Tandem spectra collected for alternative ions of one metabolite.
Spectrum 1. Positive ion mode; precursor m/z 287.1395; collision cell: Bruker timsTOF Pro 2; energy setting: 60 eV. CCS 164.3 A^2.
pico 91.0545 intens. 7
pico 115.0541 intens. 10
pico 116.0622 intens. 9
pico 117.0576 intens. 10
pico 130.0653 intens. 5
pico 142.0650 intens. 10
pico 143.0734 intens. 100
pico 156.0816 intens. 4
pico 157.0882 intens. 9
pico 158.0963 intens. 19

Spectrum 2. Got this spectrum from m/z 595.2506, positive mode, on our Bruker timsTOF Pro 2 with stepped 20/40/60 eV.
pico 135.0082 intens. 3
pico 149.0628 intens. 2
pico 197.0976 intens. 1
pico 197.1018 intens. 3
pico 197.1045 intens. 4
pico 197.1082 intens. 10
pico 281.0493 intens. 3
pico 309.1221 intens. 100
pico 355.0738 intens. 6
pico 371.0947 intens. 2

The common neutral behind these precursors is 286.1322 from 287.1395 as [M+H]+; 286.1307 from 595.2506 as [2M+Na]+.
{"formula": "C16H18N2O3", "fragments": "from the [M+H]+ precursor, 158.0963 C11H12N+, 143.0734 C10H9N+, 142.0650 C10H8N+, 117.0576 C8H7N+, 115.0541 C9H7+", "name": "2-{[2-(4-methyl-1H-indol-3-yl)ethyl]carbamoyl}cyclopropane-1-carboxylic acid", "smiles": "C1C(C(=O)O)C1C(=O)NCCc1c[nH]c2cccc(C)c12"}
